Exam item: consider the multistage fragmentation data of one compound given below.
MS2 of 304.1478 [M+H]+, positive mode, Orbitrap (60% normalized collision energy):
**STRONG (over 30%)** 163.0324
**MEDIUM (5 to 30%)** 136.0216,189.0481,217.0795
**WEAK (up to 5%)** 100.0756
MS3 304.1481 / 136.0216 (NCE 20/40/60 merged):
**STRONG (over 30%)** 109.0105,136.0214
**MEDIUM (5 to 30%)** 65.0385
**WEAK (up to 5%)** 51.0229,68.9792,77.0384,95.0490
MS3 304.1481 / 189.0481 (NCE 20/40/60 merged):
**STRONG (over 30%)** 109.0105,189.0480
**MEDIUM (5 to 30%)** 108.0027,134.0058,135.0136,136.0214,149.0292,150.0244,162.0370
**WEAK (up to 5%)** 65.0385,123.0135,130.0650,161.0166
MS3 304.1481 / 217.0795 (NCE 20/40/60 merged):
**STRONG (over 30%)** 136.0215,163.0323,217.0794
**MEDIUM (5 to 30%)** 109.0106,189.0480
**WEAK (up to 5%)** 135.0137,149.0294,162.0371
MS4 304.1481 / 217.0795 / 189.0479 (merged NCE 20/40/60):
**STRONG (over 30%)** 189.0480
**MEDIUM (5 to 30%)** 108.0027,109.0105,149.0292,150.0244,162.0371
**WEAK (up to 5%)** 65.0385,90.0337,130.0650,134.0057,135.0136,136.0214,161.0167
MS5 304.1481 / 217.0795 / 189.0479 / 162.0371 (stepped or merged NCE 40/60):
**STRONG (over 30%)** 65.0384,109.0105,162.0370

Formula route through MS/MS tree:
C16H22N3OS+, minus C9H16N2O gives C7H6NS+
C16H22N3OS+, minus C6H13NO gives C10H9N2S+
C16H22N3OS+, minus C4H9NO gives C12H13N2S+, minus C2H4 gives C10H9N2S+, minus CHN gives C9H8NS+
1. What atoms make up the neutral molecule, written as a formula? C16H21N3OS
2. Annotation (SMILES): C1CC(N2CCC(O)C2)CCN1c1nc2ccccc2s1
